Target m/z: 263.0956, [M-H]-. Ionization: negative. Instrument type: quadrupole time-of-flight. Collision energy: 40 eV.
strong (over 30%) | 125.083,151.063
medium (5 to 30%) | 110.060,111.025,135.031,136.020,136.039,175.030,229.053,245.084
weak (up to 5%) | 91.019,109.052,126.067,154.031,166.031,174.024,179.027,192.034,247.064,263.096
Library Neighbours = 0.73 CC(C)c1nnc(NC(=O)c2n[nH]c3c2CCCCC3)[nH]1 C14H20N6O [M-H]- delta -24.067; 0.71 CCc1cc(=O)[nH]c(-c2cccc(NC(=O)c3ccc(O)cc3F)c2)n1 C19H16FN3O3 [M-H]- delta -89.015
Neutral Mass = 264.1023
Candidate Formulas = C11H20O5S (-1.0 ppm), C12H13FN4O2 (+2.4 ppm), C12H16N4OS (-6.1 ppm), C6H15F3N4O4 (-6.3 ppm), C13H22Cl2O (-7.2 ppm); 20 CHNOPSFCl formulas within 10 ppm
Formula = C12H13FN4O2
Precursor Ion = C12H12FN4O2-
Smiles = N(C(=O)c1cc(F)ccc1O)c1nnc(C(C)C)[nH]1
Name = 5-fluoro-2-hydroxy-N-[5-(propan-2-yl)-4H-1,2,4-triazol-3-yl]benzamide
